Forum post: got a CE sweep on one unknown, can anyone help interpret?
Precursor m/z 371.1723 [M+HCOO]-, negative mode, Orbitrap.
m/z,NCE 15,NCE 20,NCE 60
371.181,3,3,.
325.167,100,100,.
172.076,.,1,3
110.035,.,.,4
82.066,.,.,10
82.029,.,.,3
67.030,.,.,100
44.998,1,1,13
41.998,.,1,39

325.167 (C18H21N4O2-) rules the low-energy spectrum, and 67.030 (C3H3N2-) rules the high-energy one.
Fragments: 325.167 C18H21N4O2-; 67.030 C3H3N2-; 41.998 CNO-
Formula: C18H22N4O2
Smiles: CC(C)n1nccc1C(=O)NC1CCC(=O)NC1c1ccccc1
